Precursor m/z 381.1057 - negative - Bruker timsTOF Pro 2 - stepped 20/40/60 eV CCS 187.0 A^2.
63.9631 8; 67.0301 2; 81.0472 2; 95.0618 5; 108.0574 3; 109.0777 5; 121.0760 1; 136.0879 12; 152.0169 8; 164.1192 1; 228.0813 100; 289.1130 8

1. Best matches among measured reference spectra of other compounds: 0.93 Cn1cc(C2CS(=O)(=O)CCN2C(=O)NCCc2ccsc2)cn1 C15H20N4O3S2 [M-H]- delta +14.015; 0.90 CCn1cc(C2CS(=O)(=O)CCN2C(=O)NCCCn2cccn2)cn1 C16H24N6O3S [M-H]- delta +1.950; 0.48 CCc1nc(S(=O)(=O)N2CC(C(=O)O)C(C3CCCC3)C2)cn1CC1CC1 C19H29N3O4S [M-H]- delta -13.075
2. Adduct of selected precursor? [M-H]-
3. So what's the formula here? C16H22N4O3S2
4. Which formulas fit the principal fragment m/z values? 228.0813 C9H14N3O2S-, 136.0879 C7H10N3-, 63.9631 O2S-
5. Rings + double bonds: 8
6. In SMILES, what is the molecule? C1CN(C(=O)NCCc2ccsc2)C(c2cnn(CC)c2)CS1(=O)=O
